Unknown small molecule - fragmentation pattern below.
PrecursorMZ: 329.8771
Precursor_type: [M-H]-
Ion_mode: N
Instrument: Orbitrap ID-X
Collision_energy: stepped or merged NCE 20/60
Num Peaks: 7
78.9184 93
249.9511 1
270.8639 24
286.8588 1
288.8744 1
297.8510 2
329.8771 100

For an [M-H]- ion, the uncharged species has mass 329.8771 + 1.0073 = 330.8844 Da.
The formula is C10H7Br2NO2 (+0.1 ppm, RDBE 7).
Formulas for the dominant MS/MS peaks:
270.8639 C8H3Br2N-, loss of C2H3O2
78.9184 Br-, loss of C10H6BrNO2; bromide
These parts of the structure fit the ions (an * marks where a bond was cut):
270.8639 *c1c[nH]c2cc(Br)c(Br)cc12
Solution: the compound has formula C10H7Br2NO2 and SMILES COC(=O)c1c[nH]c2cc(Br)c(Br)cc12.
Assigned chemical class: Organoheterocyclic compounds / Indoles and derivatives
